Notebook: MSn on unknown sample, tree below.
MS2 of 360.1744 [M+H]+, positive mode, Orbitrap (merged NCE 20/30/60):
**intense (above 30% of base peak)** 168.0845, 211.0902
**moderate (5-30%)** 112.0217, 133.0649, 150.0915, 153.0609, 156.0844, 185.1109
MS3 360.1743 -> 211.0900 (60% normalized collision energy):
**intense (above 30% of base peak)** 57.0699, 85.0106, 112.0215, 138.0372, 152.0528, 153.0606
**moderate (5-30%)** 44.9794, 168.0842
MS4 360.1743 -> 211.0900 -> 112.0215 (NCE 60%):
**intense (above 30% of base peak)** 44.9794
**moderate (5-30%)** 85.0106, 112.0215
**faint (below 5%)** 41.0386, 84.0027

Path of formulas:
C19H26N3O2S+ -(C9H11NO)-> C10H15N2OS+ -(C5H9NO)-> C5H6NS+
Molecular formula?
C19H25N3O2S
Annotated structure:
CC(C)(C)c1nc(CCNC(=O)NC2c3ccccc3CC2O)cs1
